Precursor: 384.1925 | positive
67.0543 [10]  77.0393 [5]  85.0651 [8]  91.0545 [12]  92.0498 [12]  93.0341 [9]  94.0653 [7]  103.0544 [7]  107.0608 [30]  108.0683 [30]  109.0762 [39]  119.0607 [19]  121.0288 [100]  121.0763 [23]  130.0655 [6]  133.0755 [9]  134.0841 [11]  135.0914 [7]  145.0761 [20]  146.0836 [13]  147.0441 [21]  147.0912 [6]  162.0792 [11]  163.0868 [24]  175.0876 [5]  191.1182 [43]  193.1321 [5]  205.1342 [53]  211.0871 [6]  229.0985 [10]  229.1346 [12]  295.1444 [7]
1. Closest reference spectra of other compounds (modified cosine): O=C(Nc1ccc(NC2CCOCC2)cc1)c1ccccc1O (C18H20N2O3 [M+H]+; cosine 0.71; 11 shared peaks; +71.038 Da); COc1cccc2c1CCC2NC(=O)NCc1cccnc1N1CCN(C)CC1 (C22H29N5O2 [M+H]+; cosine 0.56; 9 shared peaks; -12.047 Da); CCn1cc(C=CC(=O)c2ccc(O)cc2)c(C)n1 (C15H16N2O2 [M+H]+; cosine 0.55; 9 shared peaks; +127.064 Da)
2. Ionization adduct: [M+H]+
3. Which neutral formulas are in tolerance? C21H25N3O4 (+1.9 ppm), C19H30NO5P (-2.4 ppm), C16H34ClN3OS2 (+5.3 ppm), C11H26ClF4N7O (+7.5 ppm), C26H25NO2 (-8.6 ppm); 69 CHNOPSFCl formulas within 10 ppm
4. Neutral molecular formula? C21H25N3O4
5. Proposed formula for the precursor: C21H26N3O4+
6. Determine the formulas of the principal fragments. 205.1342 C12H17N2O+; 191.1182 C11H15N2O+; 163.0868 C9H11N2O+; 121.0763 C7H9N2+; 121.0288 C7H5O2+; 109.0762 C6H9N2+; 108.0683 C6H8N2+; 107.0608 C6H7N2+
7. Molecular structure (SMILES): NC(=O)c1ccccc1OCCC(=O)Nc1ccc(NC2CCOCC2)cc1
8. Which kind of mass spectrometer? Bruker timsTOF Pro 2
9. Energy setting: 60 eV
10. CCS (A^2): 203.1
